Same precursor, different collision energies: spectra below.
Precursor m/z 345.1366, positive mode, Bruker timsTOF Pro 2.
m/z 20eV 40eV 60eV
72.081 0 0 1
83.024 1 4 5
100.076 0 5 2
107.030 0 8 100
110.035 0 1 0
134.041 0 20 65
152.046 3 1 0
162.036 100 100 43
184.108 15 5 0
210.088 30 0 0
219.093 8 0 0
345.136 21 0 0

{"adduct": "[M+H]+", "fragments": "210.088 C9H12N3O3+, 184.108 C8H14N3O2+, 162.036 C9H5FNO+, 134.041 C8H5FN+", "formula": "C17H17FN4O3", "smiles": "Cc1noc(C2CN(C(=O)c3cc4c(F)cccc4[nH]3)CC(C)O2)n1"}
